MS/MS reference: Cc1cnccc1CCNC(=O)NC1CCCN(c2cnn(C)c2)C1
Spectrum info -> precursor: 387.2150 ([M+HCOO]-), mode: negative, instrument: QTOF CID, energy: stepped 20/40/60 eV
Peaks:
Intense [above 30% of base peak]: [222.1362]
Moderate [5-30%]: [106.0646 / 177.1080 / 179.1267 / 297.1289 / 341.2103]
Faint [below 5%]: [160.0707 / 188.0843 / 205.1082 / 237.1253 / 252.0999 / 340.1350]
CCS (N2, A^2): 199.4
